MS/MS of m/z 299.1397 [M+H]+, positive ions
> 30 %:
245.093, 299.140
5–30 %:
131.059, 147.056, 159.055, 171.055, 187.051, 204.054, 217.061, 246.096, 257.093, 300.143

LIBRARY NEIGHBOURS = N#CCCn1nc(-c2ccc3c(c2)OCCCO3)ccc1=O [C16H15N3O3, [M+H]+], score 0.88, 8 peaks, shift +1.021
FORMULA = C17H18N2O3
PRECURSOR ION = C17H19N2O3+
FRAGMENTS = 257.093 C14H13N2O3+, 245.093 C13H13N2O3+, 204.054 C10H8N2O3+, 159.055 C9H7N2O+, 147.056 C8H7N2O+
GROUPS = benzene ring
SMILES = O=c1ccc(-c2ccc3c(c2)OCCCO3)nn1CC1CC1
INSTRUMENT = Bruker timsTOF Pro 2
COLLISION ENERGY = 20/40/60 eV combined
CCS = 174.0
